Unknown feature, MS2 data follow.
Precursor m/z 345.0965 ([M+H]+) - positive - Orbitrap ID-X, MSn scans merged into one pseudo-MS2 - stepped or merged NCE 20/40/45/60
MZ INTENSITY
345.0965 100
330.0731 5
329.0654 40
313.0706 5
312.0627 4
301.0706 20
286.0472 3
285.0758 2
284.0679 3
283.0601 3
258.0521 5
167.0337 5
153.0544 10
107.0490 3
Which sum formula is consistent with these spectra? C18H16O7
What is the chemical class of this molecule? Phenylpropanoids and polyketides > Flavonoids
Natural-product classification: Shikimates and Phenylpropanoids > Flavonoids
SMILES: COc1cc(O)c2c(=O)c(O)c(-c3ccc(OC)c(OC)c3)oc2c1
What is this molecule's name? Quercetin 3',4',7-trimethyl ether
Producer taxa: Dasiphora fruticosa
